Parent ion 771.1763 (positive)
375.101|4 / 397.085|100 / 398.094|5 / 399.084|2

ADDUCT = [2M+Na]+
FORMULA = C18H18N2O5S
RDBE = 11
INSTRUMENT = Bruker timsTOF Pro 2
COLLISION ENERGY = 40 eV
CCS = 238.3
